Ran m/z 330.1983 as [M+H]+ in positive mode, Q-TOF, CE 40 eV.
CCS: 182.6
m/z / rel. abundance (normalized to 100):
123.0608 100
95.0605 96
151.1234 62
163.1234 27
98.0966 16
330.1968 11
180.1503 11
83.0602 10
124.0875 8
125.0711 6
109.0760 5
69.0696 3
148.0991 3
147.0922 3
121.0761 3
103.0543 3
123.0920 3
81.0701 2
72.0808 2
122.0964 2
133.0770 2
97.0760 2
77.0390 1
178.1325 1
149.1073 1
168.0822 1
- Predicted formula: C19H24FN3O
- Annotation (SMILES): n1(C)cc(C2CN(C(=O)Cc3cc(C)ccc3F)CC2(C)C)cn1
- Substance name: 1-[3,3-dimethyl-4-(1-methyl-1H-pyrazol-4-yl)pyrrolidin-1-yl]-2-(2-fluoro-5-methylphenyl)ethan-1-one
